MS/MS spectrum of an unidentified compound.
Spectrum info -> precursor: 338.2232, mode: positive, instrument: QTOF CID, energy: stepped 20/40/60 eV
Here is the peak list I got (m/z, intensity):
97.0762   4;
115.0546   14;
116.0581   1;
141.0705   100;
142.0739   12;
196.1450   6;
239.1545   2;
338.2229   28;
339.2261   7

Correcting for [M+H]+, the parent compound comes out at 338.2232 - 1.0073 = 337.2159 Da.
Filtering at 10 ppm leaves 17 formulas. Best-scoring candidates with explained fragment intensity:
C21H27N3O +1.5 ppm, 86%
C18H28FN3O2 -1.9 ppm, 26%
C13H31N5O3S +3.4 ppm, 13%
C14H24FN9 +6.1 ppm, 81%
C18H31N3OS -8.5 ppm, 16%
Best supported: C21H27N3O, mass error +1.5 ppm, RDBE 10.
Observed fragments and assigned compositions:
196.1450 C10H18N3O+, loss of C11H10
141.0705 C11H9+, loss of C10H19N3O
97.0762 C5H9N2+, loss of C16H19NO
Structural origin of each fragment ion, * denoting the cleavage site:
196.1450 *N1CCN(CC(=O)NCC2CC2)CC1
141.0705 *Cc1cccc2ccccc12
The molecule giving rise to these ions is O=C(CN1CCN(Cc2cccc3ccccc23)CC1)NCC1CC1 (C21H27N3O).
